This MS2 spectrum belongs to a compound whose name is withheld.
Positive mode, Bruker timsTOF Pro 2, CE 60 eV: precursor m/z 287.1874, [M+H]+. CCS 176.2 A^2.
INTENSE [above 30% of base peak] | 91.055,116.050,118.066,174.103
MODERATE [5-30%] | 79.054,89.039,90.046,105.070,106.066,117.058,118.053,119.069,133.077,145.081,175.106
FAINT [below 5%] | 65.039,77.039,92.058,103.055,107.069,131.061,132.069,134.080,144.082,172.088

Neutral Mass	286.1794
Fragments	174.103 C10H12N3+; 91.055 C7H7+; 90.046 C7H6+; 89.039 C7H5+; 79.054 C6H7+
Diagnostic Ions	77.039 = phenyl
Formula	C16H22N4O
Groups	amide; benzene ring
Smiles	Cc1cccc(-c2nc(C)nn2CC(=O)NCC(C)C)c1
